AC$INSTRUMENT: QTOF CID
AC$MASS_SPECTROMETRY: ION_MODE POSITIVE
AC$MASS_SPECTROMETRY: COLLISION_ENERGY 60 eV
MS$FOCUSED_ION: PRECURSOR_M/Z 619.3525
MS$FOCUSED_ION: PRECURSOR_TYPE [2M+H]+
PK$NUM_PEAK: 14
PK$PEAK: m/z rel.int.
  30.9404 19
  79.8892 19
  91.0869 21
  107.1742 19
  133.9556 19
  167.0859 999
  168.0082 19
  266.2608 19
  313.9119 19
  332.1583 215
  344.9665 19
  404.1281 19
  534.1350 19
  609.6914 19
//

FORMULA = C20H23NO2
SMILES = O=C(COC(c1ccccc1)c1ccccc1)NC1CCCC1
